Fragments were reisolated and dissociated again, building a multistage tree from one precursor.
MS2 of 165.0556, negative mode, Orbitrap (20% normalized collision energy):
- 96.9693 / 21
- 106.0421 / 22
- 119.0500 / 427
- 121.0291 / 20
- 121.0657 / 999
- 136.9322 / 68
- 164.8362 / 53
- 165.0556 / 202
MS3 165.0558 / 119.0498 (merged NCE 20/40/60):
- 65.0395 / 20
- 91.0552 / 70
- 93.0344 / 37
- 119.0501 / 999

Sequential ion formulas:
C9H9O3-, minus CH2O2 gives C8H7O-
Q: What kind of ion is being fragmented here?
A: [M-H]-
Q: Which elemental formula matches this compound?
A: C9H10O3
Q: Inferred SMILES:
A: O=C(O)CCc1cccc(O)c1
